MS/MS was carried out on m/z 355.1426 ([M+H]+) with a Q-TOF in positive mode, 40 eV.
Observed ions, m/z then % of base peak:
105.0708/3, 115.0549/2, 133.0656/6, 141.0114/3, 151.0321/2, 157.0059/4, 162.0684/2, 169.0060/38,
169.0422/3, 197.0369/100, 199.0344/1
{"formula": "C17H23ClN2O4", "name": "2-{1-[(9-chloro-3,4-dihydro-2H-1,5-benzodioxepin-7-yl)methyl]-3-hydroxypiperidin-3-yl}acetamide", "smiles": "NC(=O)CC1(O)CCCN(Cc2cc(Cl)c3c(c2)OCCCO3)C1"}
